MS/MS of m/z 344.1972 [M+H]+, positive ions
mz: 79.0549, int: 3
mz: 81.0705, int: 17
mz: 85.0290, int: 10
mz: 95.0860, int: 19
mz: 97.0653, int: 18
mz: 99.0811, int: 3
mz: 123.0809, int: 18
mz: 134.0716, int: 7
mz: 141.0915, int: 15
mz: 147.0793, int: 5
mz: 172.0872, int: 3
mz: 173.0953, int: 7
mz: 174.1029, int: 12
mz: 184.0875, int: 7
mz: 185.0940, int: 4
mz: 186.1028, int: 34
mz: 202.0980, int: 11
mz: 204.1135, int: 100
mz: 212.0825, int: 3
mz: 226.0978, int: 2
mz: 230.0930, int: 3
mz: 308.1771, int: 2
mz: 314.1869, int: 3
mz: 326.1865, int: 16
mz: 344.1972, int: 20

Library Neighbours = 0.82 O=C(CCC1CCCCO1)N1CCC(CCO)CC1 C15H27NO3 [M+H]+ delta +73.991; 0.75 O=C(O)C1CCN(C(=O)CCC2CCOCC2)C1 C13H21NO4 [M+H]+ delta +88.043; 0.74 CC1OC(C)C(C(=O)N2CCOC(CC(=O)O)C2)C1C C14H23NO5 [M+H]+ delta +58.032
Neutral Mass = 343.1896
Candidate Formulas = C19H25N3O3 (+1.0 ppm), C13H27F2N3O5 (-5.7 ppm), C16H29N3O3S (-8.9 ppm); 38 CHNOPSFCl formulas within 10 ppm
Formula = C19H25N3O3
Smiles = O=C(CCC1CCCCO1)Nc1ccc2[nH]c(C3CCCO3)nc2c1
Instrument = Bruker timsTOF Pro 2
Collision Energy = 40 eV
Ccs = 193.8
